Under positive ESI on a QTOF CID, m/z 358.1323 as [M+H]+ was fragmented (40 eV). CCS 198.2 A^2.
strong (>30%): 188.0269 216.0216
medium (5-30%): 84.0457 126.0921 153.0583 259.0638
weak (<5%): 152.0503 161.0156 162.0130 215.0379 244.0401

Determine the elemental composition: C19H20ClN3O2
Can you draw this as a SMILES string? CC(C)N1CCC(NC(=O)c2cncc(-c3ccc(Cl)cc3)c2)C1=O
